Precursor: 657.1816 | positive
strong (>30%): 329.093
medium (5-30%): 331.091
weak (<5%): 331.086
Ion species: [2M+H]+
Neutral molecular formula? C15H15F3N2OS
Key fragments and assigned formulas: 329.093 C15H16F3N2OS+
In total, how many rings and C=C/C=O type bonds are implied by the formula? 8
Instrument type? Bruker timsTOF Pro 2
Which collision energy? 20 eV
